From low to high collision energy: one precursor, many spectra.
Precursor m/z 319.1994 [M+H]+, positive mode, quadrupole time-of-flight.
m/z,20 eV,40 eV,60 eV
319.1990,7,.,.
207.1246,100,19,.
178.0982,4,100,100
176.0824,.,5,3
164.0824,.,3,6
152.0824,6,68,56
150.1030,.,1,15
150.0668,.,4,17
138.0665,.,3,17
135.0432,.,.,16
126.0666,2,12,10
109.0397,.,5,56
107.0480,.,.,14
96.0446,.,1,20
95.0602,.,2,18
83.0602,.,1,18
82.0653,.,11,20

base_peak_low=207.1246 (C10H15N4O+); base_peak_high=178.0982 (C9H12N3O+)
Give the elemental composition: C14H22N8O
Give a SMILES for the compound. CCCn1nnnc1CN1CCN(c2nccc(OC)n2)CC1
